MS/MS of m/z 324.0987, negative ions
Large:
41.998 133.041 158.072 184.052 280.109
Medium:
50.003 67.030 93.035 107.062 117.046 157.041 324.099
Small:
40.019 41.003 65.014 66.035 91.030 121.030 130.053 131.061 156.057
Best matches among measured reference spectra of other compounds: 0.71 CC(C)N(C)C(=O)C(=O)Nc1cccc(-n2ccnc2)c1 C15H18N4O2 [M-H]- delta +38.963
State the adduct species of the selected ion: [M-H]-
MONOISOTOPIC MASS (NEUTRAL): 325.1063
Possible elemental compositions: C17H15N3O4 (-0.9 ppm), C7H19ClF3N7S (-1.1 ppm), C10H17F6N3S (+3.8 ppm); 29 CHNOPSFCl formulas within 5 ppm
What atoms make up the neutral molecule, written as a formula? C17H15N3O4
What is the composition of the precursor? C17H14N3O4-
Determine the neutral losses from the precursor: CO2 (carbon dioxide) to 280.109
Structure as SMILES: Cc1ccc(CC(=O)Nc2cccc(-n3ccc(C(=O)O)n3)c2)o1
Instrument: Orbitrap ID-X, MSn scans merged into one pseudo-MS2
CE: NCE 20/30/40/60 merged
